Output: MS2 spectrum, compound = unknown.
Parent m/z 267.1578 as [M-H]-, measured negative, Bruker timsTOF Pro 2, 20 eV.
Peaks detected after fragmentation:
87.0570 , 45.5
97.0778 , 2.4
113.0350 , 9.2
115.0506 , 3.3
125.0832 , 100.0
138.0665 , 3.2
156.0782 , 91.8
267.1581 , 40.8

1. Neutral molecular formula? C11H20N6O2
2. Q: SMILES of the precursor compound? CC(NC(=O)C(C)n1nnnc1C(C)(C)C)C(N)=O
